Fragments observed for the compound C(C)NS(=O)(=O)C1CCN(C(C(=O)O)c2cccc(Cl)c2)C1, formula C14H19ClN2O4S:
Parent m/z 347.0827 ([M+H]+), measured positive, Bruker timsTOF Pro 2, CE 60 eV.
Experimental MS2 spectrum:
77.0395 : 100 (C6H5+)
113.0159 : 52 (C6H6Cl+)
125.0159 : 36 (C7H6Cl+)
141.0106 : 24 (C7H6ClO+)
192.0585 : 16 (C11H11ClN+)
130.0782 : 10
70.0664 : 9 (C4H8N+)
152.0272 : 7 (C8H7ClN+)
Ion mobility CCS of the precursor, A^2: 176.6
